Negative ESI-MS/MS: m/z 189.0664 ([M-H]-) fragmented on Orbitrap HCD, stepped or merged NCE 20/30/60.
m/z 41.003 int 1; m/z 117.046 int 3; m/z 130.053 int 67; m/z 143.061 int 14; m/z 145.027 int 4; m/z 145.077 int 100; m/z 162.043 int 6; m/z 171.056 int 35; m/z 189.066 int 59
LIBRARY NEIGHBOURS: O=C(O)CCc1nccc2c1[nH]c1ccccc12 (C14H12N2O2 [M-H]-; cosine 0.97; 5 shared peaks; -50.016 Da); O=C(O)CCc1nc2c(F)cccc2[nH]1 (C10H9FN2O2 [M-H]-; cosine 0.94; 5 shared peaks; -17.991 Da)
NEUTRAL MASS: 190.0742
FORMULA: C10H10N2O2
CLASS: Benzimidazoles
SMILES: O=C(O)CCc1nc2ccccc2[nH]1
NAME: Procodazole
